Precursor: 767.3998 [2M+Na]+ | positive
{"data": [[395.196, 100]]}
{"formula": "C21H28N2O4", "instrument": "Bruker timsTOF Pro 2", "collision_energy": "40 eV", "ccs": "268.3"}
